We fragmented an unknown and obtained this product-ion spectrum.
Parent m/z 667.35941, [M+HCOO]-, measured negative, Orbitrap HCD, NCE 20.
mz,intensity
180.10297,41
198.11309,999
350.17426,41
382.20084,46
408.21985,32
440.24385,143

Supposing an [M+HCOO]- ion, M works out to 667.35941 - 44.9982 = 622.3612 Da.
Considering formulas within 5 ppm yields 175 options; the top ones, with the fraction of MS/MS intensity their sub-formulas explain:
C28H54N4O9S +0.1 ppm, 100%
C30H51FN8OS2 +0.1 ppm, 100%
C26H48F2N8O7 -0.3 ppm, 100%
C35H45F3N6O +0.8 ppm, 100%
C36H50N2O7 -1.0 ppm, 100%
Parsimony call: C36H50N2O7 (-1.0 ppm, RDBE 13) beats C28H54N4O9S, which covers the fragments equally but needs more heteroatom kinds.
Can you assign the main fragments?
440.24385 C26H34NO5-, loss of C11H17NO4
408.21985 C25H30NO4-, loss of C12H21NO5
198.11309 C10H16NO3-, loss of C27H35NO6
180.10297 C10H14NO2-, loss of C27H37NO7
Fragment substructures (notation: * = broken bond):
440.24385 *OC1CC=CC=CC=CC(OC)CC(=O)Nc2cc(O)cc(c2)CCC=C(C)C(O)C1C
198.11309 *OC(=O)C(C)NC(=O)C1CCCCC1
180.10297 *C(=O)C(C)NC(=O)C1CCCCC1
Conclusion: Trienomycin A, C36H50N2O7, C1=CC=CC(OC)CC(=O)Nc2cc(O)cc(c2)CCC=C(C)C(O)C(C)C(OC(=O)C(C)NC(=O)C2CCCCC2)CC=C1.
To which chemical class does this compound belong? Macrolactams
Usual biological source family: Streptomycetaceae
